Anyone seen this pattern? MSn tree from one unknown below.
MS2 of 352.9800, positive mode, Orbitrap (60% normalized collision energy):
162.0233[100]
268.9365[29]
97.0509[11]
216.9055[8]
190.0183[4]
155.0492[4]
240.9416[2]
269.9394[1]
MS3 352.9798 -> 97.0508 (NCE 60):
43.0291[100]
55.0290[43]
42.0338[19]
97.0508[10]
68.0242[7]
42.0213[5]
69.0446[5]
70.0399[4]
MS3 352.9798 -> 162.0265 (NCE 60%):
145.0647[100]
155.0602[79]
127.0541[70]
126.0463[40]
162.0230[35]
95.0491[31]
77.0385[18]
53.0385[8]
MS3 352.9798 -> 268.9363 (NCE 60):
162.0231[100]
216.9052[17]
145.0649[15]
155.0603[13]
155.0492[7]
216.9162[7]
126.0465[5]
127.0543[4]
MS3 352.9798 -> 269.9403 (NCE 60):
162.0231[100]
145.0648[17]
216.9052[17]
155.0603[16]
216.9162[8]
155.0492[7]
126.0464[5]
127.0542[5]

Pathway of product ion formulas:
C13H11BrClN4O+ -(C10H6BrClO)-> C3H5N4+
C13H11BrClN4O+ -(C2H4N4)-> C11H7BrClO+
Question: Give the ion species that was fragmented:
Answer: [M+H]+
Question: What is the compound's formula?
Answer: C13H10BrClN4O
Question: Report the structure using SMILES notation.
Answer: Clc1cc(Br)ccc1-c1ccc(CNc2ncn[nH]2)o1
Question: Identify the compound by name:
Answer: N-{[5-(4-bromo-2-chlorophenyl)furan-2-yl]methyl}-1H-1,2,4-triazol-3-amine
